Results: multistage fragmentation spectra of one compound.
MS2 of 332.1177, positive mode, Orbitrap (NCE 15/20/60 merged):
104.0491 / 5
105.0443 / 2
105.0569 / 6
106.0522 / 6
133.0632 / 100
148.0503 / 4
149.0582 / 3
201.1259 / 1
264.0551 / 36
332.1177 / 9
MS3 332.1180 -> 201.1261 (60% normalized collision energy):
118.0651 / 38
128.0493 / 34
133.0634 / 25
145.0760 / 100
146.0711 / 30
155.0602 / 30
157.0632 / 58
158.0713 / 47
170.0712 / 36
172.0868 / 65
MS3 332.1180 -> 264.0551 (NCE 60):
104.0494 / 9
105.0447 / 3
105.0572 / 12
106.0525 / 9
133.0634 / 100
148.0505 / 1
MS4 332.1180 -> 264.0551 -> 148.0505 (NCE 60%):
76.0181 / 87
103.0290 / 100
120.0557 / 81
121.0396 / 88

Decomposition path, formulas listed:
C15H18N5O2S+ -(C5H8)-> C10H10N5O2S+
Adduct: [M+H]+
Formula: C15H17N5O2S
Smiles: c1n[nH]c2c(NS(=O)(=O)c3ccnn3CC3CCC3)cccc12
